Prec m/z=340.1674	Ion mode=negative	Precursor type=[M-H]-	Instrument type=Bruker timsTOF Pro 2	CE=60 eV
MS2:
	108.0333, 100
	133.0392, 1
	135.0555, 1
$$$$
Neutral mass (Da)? 341.1739. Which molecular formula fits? C19H23N3O3. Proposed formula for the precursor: C19H22N3O3-. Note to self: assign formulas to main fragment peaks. 108.0333 C5H4N2O-. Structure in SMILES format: COCCn1cc(NC(=O)NC2(C)Cc3ccccc3C2)ccc1=O. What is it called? 1-[1-(2-methoxyethyl)-6-oxo-1,6-dihydropyridin-3-yl]-3-(2-methyl-2,3-dihydro-1H-inden-2-yl)urea.
